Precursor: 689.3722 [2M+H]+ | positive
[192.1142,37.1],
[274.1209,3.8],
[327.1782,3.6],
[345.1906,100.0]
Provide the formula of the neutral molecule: C16H23F3N4O
Fragment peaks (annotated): 327.1782 C16H22F3N4+
Annotation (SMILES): CN(C)c1ccnc(C(=O)N2CCN(CC(F)(F)F)CC2(C)C)c1
Instrument: Bruker timsTOF Pro 2
Energy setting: 20/40/60 eV combined
